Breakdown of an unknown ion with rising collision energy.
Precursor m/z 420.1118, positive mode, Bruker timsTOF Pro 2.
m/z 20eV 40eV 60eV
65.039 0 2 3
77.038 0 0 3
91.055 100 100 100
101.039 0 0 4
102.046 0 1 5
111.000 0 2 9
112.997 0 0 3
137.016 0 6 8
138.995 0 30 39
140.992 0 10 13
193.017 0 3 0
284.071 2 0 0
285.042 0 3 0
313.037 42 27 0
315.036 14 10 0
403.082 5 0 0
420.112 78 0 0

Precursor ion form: [M+H]+
Assign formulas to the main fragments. 313.037 C16H10ClN2O3+, 91.055 C7H7+
MolecularFormula: C23H18ClN3O3
Structure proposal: O=C(NCc1ccccc1)c1cccc(OCc2nnc(-c3ccc(Cl)cc3)o2)c1
